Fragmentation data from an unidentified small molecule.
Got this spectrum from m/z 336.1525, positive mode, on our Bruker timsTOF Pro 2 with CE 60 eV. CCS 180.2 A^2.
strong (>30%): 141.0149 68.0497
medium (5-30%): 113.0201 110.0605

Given [M+H]+, one obtains M = 336.1525 - 1.0073 = 335.1452 Da.
10 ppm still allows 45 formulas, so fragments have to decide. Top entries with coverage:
C12H17N9O3 -0.6 ppm, 100%
C12H25N5O2S2 +0.8 ppm, 100%
C17H19F2N3O2 +2.1 ppm, 100%
C11H21N5O7 +3.4 ppm, 100%
C16H21N3O5 -8.6 ppm, 100%
While C17H19F2N3O2 and C12H17N9O3 explain an equal share of the peaks, the assignment goes to C17H19F2N3O2 (+2.1 ppm, RDBE 9).
Fragment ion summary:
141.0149 C7H3F2O+, loss of C10H17N3O
113.0201 C6H3F2+, loss of C11H17N3O2
110.0605 C6H8NO+, loss of C11H12F2N2O
68.0497 C4H6N+, loss of C13H14F2N2O2
Identity: 1-(2,6-difluorobenzoyl)-4-[(3,5-dimethyl-1,2-oxazol-4-yl)methyl]piperazine, C17H19F2N3O2, structure Cc1noc(C)c1CN1CCN(C(=O)c2c(F)cccc2F)CC1.
